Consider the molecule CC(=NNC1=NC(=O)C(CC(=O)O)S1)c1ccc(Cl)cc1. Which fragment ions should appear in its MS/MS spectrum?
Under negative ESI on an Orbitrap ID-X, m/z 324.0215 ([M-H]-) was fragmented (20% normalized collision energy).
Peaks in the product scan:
[[57.975, 0.188] / [70.029, 0.065] / [114.019, 0.031] / [192.032, 0.274] / [208.993, 0.604] / [221.048, 0.151] / [226.020, 0.498] / [246.043, 0.425] / [280.030, 1.000] / [324.021, 0.547]]
